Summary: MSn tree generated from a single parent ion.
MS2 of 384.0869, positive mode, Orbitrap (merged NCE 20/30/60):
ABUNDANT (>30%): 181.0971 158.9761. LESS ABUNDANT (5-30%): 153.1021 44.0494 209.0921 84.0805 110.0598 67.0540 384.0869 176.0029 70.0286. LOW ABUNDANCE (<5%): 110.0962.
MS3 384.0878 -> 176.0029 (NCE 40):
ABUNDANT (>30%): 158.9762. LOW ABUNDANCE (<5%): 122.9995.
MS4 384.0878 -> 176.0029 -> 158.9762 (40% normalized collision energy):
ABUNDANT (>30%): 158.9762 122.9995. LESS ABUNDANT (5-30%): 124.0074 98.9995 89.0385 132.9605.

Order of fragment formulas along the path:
C17H20Cl2N3O3+ -(C10H12N2O3)-> C7H8Cl2N+ -(H3N)-> C7H5Cl2+
The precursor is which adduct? [M+H]+
What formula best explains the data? C17H19Cl2N3O3
Which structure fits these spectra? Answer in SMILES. CC(C(=O)NCc1ccc(Cl)cc1Cl)N1C(=O)NC2(CCCC2)C1=O
